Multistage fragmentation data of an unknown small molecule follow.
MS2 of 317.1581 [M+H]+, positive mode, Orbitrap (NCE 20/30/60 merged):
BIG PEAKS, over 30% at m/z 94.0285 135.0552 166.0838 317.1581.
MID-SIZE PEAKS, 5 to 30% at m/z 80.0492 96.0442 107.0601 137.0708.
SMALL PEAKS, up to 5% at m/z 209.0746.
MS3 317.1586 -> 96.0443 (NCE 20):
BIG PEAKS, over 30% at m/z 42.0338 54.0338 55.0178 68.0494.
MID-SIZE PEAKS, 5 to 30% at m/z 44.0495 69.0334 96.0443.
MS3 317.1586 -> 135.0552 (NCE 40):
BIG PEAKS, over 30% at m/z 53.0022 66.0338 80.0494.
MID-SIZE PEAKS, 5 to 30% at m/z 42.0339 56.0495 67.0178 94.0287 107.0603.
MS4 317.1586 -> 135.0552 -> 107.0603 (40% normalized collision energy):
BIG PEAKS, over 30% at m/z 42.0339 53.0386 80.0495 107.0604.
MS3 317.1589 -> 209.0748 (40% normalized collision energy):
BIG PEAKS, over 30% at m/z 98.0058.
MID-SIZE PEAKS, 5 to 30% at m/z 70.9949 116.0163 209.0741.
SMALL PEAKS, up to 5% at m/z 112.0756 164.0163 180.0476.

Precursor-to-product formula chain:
C14H20F3N4O+ -(C9H14F3N3)-> C5H6NO+
C14H20F3N4O+ -(C7H13F3N2)-> C7H7N2O+ -(CO)-> C6H7N2+
Formula	C14H19F3N4O
Smiles	Cc1ncc(C(=O)NC2CCCN(CC(F)(F)F)C2)c(C)n1
